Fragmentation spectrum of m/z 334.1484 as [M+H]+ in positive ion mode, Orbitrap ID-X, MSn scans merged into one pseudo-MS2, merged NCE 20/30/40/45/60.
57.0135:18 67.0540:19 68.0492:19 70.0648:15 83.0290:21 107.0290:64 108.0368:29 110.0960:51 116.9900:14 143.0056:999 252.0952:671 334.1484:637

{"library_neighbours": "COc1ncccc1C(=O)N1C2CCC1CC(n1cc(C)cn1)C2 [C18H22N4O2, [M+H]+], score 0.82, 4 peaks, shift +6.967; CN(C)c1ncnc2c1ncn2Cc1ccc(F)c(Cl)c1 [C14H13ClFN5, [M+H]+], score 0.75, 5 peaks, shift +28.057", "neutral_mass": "333.1408", "candidate_formulas": "C18H21ClFN3 (+1.0 ppm), C13H26F3NOS2 (+1.0 ppm), C15H22ClF2N3O (-2.5 ppm), C9H25FN5O3PS (+3.4 ppm), C14H23NO8 (-3.7 ppm); 23 CHNOPSFCl formulas within 5 ppm", "formula": "C18H21ClFN3", "smiles": "Cc1cnn(C2CC3CCC(C2)N3Cc2c(F)cccc2Cl)c1"}
